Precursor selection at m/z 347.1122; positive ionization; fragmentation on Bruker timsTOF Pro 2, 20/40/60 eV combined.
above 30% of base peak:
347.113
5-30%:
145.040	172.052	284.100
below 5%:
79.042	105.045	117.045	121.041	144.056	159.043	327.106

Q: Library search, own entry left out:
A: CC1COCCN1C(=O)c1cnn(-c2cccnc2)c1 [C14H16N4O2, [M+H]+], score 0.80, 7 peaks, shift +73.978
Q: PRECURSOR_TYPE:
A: [M+H]+
Q: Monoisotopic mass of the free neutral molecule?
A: 346.1041
Q: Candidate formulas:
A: C9H20FN4O7P (-1.3 ppm), C17H13F3N4O (+2.2 ppm), C9H17F3N6O3S (+4.1 ppm); 90 CHNOPSFCl formulas within 10 ppm
Q: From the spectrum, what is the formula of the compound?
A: C17H13F3N4O
Q: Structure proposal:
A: O=C(NCc1cccc(C(F)(F)F)c1)c1cnn(-c2cccnc2)c1
Q: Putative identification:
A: 1-(pyridin-3-yl)-N-{[3-(trifluoromethyl)phenyl]methyl}-1H-pyrazole-4-carboxamide
